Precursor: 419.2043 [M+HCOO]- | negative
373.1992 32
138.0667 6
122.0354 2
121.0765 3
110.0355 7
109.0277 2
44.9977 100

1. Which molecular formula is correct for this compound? C18H26N6O3
2. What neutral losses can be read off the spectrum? CH2O2 (formic acid from the adduct) to 373.1992
3. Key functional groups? lactam, methoxy, pyrazole, pyrimidine
4. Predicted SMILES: CCOc1cc(NCC2CC(=O)N(CCOC)C2c2cnn(C)c2)ncn1
5. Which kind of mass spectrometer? Orbitrap ID-X
6. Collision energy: NCE 15/20/60 merged
